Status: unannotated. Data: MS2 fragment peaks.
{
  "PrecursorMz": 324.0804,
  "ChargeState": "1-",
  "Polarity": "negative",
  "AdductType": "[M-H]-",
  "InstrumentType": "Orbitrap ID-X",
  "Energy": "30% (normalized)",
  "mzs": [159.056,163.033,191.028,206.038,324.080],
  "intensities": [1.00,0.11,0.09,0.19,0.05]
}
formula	C17H15N3O2S
smiles	CSc1ccccc1-c1nnc(NC(=O)Cc2ccccc2)o1
